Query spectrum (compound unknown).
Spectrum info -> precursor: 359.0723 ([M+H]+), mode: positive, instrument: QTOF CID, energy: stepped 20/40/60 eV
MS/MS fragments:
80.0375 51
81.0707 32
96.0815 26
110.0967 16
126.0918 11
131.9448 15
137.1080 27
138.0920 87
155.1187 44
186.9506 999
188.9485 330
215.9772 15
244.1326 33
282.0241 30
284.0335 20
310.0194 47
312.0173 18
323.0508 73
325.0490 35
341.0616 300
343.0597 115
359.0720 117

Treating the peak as [M+H]+ leaves a neutral of 359.0723 - 1.0073 = 358.0650 Da.
Allowing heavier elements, C13H19BrN4O3 fits at +2.7 ppm (RDBE 6).
Given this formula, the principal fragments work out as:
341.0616 C13H18BrN4O2+, loss of water (H2O)
323.0508 C13H16BrN4O+, loss of two waters (H4O2)
310.0194 C12H13BrN3O2+, loss of CH7NO
244.1326 C13H16N4O+, loss of BrH4O2
186.9506 C5H4BrN2O+, loss of C8H16N2O2
155.1187 C8H15N2O+, loss of C5H5BrN2O2
138.0920 C8H12NO+, loss of C5H8BrN3O2
81.0707 C6H9+, loss of C7H11BrN4O3
80.0375 C4H4N2+, loss of C9H16BrN2O3
Q: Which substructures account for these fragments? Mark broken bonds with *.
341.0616 *C1(CC(=O)NC)CCCN(C(=O)c2nn(C)cc2Br)C1
310.0194 *C(=O)CC1(*)CCCN(C(=O)c2nn(C)cc2Br)C1
186.9506 *C(=O)c1nn(C)cc1Br
155.1187 *N1CCCC(*)(CC(=O)NC)C1
The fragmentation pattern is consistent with CNC(=O)CC1(O)CCCN(C(=O)c2nn(C)cc2Br)C1, formula C13H19BrN4O3.
